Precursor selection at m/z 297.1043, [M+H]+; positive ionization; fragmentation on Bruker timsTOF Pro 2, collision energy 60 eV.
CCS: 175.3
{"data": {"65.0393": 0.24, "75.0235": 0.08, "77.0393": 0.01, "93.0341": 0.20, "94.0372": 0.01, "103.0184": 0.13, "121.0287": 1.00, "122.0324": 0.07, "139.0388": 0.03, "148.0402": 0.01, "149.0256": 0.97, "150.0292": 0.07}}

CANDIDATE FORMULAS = C14H14F2N2O3 (-0.8 ppm), C10H13FN8S (+0.8 ppm), C17H16N2OS (-4.4 ppm), C10H10F2N8O (+8.3 ppm), C12H11F3N6 (-9.1 ppm); 42 CHNOPSFCl formulas within 10 ppm
FORMULA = C14H14F2N2O3
GROUPS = ester, benzene ring
SMILES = CC(C)(C)OC(=O)c1ccc(-c2nnc(C(F)F)o2)cc1
